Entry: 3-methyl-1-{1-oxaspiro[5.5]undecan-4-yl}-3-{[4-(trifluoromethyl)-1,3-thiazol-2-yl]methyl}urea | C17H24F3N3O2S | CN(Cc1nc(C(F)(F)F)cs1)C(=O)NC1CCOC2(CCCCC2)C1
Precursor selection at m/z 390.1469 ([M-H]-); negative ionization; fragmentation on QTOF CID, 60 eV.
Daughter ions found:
ABUNDANT [over 30%]: 81.975 197.006. LESS ABUNDANT [5 to 30%]: 131.974 181.984 196.000. LOW ABUNDANCE [up to 5%]: 89.014 151.977 151.981 263.100.
CCS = 203.0
